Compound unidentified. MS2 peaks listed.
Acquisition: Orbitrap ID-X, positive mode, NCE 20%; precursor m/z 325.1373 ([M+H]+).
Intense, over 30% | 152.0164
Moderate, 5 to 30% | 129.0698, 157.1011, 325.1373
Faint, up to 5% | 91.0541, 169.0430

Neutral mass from [M+H]+: 325.1373 - 1.0073 = 324.1300 Da.
Candidates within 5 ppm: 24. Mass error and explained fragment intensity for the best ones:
C19H20N2OS +1.2 ppm, 100%
C16H21FN2O2S -2.3 ppm, 100%
C9H18F2N8OS +2.4 ppm, 100%
Fragment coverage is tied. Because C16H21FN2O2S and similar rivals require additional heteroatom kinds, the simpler C19H20N2OS is chosen (+1.2 ppm; RDBE 11).
Proposed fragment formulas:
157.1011 C12H13+, loss of C7H8N2OS
152.0164 C7H6NOS+, loss of C12H15N
129.0698 C10H9+, loss of C9H12N2OS
91.0541 C7H7+, loss of C12H14N2OS; benzyl/tropylium
This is 2-[2-(methylsulfanyl)pyridine-3-carbonyl]-6-phenyl-2-azaspiro[3.3]heptane (C19H20N2OS): O=C(c1cccnc1SC)N1CC2(CC(c3ccccc3)C2)C1
